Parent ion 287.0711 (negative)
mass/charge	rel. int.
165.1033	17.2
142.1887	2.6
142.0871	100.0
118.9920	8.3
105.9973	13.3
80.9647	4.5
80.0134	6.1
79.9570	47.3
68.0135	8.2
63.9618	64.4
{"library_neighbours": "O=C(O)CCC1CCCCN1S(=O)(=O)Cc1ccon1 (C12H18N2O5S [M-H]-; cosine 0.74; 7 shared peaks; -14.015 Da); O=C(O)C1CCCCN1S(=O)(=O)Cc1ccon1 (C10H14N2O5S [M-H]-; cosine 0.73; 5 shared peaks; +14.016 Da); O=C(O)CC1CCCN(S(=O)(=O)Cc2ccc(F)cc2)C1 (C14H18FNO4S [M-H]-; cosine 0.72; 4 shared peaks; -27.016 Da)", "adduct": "[M-H]-", "neutral_mass": "288.0780", "formula": "C11H16N2O5S", "smiles": "o1ccc(CS(=O)(=O)N2CC(C(=O)O)CCC2C)n1", "name": "6-methyl-1-[(1,2-oxazol-3-yl)methanesulfonyl]piperidine-3-carboxylic acid", "instrument": "Bruker timsTOF Pro 2", "collision_energy": "60 eV", "ccs": "167.6"}
